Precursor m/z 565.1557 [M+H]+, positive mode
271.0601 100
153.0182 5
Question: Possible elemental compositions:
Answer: C26H28O14 (+0.9 ppm), C19H32Cl2F2N6O5S (-2.8 ppm), C23H40Cl2FO4PS2 (+3.1 ppm), C29H32ClF2O3PS (+3.2 ppm), C15H27F3N10O6S2 (-4.3 ppm); 377 CHNOPSFCl formulas within 5 ppm
Question: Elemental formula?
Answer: C26H28O14
Question: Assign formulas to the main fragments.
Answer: 271.0601 C15H11O5+, 153.0182 C7H5O4+
Question: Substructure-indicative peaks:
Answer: 153.0182 = flavonoid A-ring RDA ion (1,3A+)
Question: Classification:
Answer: Flavonoids / Flavonoid glycosides
Question: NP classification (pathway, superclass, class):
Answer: Shikimates and Phenylpropanoids / Flavonoids / Flavones
Question: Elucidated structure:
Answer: C1(O)C(O)C(CO)OC(Oc2cc(O)c3c(=O)cc(-c4ccc(O)cc4)oc3c2)C1OC1OCC(O)(CO)C1O
Question: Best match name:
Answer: apiin
Question: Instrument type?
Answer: Orbitrap ID-X
Question: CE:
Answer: NCE 60
